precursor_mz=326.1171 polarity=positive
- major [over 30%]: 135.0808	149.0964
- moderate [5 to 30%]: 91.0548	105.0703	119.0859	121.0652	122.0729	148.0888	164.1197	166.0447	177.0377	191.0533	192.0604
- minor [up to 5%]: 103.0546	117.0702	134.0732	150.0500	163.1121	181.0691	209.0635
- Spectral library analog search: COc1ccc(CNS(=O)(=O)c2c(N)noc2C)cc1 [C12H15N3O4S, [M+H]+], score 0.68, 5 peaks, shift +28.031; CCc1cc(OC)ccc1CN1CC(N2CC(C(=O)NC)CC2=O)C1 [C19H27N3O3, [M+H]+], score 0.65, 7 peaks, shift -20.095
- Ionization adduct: [M+H]+
- Formula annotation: C14H19N3O4S
- What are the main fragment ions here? 177.0377 C10H9OS+, 149.0964 C10H13O+, 121.0652 C8H9O+, 105.0703 C8H9+, 91.0548 C7H7+
- Signature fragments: 91.0548 = benzyl/tropylium
- Can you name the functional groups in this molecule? methoxy; sulfonamide; benzene ring
- Suggested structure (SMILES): O=S(=O)(Nc1nonc1C)c1cc(C)c(OC)cc1C(C)C
- Instrument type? Bruker timsTOF Pro 2
- Collision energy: 40 eV
- CCS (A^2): 175.7
